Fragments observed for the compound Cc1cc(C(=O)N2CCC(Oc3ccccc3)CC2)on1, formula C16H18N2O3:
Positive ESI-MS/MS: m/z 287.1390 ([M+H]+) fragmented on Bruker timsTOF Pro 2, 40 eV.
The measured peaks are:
82.029 [70%], 84.081 [9%], 110.024 [100%], 139.051 [6%], 193.097 [5%]
